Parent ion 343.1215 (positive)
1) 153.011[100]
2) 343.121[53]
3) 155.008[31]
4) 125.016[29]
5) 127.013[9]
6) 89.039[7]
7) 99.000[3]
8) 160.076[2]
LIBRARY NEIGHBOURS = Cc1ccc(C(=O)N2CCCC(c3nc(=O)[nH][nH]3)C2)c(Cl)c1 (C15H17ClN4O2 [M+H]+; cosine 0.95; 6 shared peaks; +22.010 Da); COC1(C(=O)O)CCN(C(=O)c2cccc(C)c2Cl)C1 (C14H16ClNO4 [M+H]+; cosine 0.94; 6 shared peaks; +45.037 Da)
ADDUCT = [M+H]+
FORMULA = C19H19ClN2O2
FRAGMENTS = 153.011 C8H6ClO+, 125.016 C7H6Cl+, 89.039 C7H5+
SMILES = Cc1ccc(C(=O)N2CC3CC(C2)c2cccc(=O)n2C3)c(Cl)c1
NAME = (1R,9S)-11-(2-chloro-4-methylbenzoyl)-7,11-diazatricyclo[7.3.1.0,2,7]trideca-2,4-dien-6-one
INSTRUMENT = Bruker timsTOF Pro 2
COLLISION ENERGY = 20/40/60 eV combined
CCS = 174.2
